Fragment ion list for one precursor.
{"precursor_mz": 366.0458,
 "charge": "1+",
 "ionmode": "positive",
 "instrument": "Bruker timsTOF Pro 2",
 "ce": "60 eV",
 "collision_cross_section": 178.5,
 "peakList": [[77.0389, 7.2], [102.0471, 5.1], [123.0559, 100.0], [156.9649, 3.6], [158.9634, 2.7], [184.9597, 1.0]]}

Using [M+H]+, the arithmetic 366.0458 - 1.0073 gives 365.0385 Da for M.
Allowing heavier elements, C15H16BrN3O3 fits at +2.8 ppm (RDBE 9).
Key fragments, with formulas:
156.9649 C6H6Br+, loss of C9H11N3O3
123.0559 C6H7N2O+, loss of C9H10BrNO2
102.0471 C8H6+, loss of C7H11BrN3O3
77.0389 C6H5+, loss of C9H12BrN3O3; phenyl
Cleaved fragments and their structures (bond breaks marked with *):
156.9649 *c1cccc(Br)c1
123.0559 *C(=O)c1cc(C)n(C)n1
77.0389 *c1cccc(*)c1
Conclusion: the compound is OC(=O)CC(NC(=O)c1cc(C)n(C)n1)c1cccc(Br)c1, formula C15H16BrN3O3.
